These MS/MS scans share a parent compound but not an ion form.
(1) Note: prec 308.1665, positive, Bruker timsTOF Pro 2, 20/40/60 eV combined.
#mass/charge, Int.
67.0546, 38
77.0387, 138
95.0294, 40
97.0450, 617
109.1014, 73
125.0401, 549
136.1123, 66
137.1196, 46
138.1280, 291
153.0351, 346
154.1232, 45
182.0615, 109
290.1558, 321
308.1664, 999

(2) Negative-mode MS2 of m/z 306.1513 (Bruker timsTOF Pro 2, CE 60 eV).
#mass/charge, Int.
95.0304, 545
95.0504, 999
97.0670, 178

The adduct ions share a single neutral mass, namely 307.1592 from 308.1665 as [M+H]+; 307.1586 from 306.1513 as [M-H]-.
Formula: C17H22FNO3
Fragments: from the [M+H]+ precursor, 290.1558 C17H21FNO2+; 153.0351 C8H6FO2+; 138.1280 C9H16N+; 125.0401 C7H6FO+; 97.0450 C6H6F+
Smiles: O=C(O)C(c1ccc(F)cc1)N1CCC2(O)CCCCC2C1
